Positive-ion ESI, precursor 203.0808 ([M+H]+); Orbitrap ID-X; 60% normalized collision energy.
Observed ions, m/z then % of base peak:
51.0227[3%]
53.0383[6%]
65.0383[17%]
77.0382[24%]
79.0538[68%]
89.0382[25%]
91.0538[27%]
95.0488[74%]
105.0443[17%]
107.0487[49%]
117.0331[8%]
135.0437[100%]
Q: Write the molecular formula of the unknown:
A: C11H10N2O2
Q: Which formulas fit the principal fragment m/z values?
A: 135.0437 C8H7O2+, 117.0331 C8H5O+, 107.0487 C7H7O+, 95.0488 C6H7O+, 91.0538 C7H7+, 89.0382 C7H5+, 79.0538 C6H7+, 77.0382 C6H5+
Q: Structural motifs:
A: carboxylic acid; benzene ring; pyrazole
Q: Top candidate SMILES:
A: O=C(O)c1cccc(Cn2cccn2)c1
Q: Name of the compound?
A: 3-(1H-pyrazol-1-ylmethyl)benzoic acid
